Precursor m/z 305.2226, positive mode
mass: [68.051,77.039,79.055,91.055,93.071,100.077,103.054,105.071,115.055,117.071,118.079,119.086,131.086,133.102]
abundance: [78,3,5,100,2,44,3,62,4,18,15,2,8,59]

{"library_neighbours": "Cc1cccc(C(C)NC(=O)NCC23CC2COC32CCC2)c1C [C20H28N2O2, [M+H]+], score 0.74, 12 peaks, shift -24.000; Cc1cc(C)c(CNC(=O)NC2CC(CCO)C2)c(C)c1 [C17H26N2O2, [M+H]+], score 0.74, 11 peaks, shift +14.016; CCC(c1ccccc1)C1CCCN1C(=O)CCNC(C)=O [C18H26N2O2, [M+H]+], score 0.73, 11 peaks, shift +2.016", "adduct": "[M+H]+", "neutral_mass": "304.2151", "formula": "C18H28N2O2", "smiles": "c1cc(C(C)C)ccc1CC(C)NC(=O)C1CC(OC)CN1", "name": "(2R,4S)-4-methoxy-N-{1-[4-(propan-2-yl)phenyl]propan-2-yl}pyrrolidine-2-carboxamide", "instrument": "Bruker timsTOF Pro 2", "collision_energy": "60 eV", "ccs": "175.2"}
